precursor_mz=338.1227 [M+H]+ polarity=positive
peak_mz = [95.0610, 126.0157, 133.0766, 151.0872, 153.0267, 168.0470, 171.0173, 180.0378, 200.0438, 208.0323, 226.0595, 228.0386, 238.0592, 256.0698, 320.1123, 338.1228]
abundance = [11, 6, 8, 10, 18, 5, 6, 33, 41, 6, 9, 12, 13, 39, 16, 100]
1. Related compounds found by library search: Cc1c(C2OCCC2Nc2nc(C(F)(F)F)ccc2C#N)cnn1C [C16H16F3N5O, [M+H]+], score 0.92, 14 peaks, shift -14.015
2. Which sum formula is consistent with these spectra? C15H14F3N5O
3. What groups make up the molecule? nitrile, pyridine, pyrazole, trifluoromethyl
4. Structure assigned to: 2-{[(2R,3S)-2-(1-methyl-1H-pyrazol-4-yl)oxolan-3-yl]amino}-6-(trifluoromethyl)pyridine-3-carbonitrile
5. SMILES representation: n1cc(C2OCCC2Nc2nc(C(F)(F)F)ccc2C#N)cn1C
6. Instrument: Bruker timsTOF Pro 2
7. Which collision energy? 20/40/60 eV combined
8. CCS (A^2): 174.1
